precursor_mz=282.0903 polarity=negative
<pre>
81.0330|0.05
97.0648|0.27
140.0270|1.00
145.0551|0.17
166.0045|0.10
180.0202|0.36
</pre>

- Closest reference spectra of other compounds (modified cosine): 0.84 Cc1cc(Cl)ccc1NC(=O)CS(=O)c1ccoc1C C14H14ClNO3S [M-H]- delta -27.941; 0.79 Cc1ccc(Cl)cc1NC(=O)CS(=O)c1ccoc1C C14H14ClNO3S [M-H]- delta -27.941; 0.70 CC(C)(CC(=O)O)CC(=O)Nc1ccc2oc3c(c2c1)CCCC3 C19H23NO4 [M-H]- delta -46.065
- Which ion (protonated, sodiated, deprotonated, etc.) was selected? [M-H]-
- Neutral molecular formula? C14H18ClNO3
- Which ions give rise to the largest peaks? 180.0202 C9H7ClNO-, 166.0045 C8H5ClNO-, 145.0551 C9H7NO-, 140.0270 C7H7ClN-, 97.0648 C6H9O-, 81.0330 C5H5O-
- Sum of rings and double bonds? 6
- Deduced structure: Cc1ccc(NC(=O)CC(C)(C)CC(=O)O)cc1Cl
- MS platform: Bruker timsTOF Pro 2
- Which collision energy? 60 eV
- CCS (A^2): 168.0
